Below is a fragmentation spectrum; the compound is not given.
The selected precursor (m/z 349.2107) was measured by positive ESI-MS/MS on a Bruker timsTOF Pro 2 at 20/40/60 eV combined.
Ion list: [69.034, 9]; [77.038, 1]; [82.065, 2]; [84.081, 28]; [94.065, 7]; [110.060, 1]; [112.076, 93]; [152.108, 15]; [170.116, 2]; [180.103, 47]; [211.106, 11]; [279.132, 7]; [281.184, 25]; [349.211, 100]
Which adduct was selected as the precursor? [M+H]+. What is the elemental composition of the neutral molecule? C17H27F3N2O2. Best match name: 1-cyclopropanecarbonyl-N-(3-methylbutan-2-yl)-N-(2,2,2-trifluoroethyl)piperidine-4-carboxamide. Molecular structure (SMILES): CC(C)C(C)N(CC(F)(F)F)C(=O)C1CCN(C(=O)C2CC2)CC1.
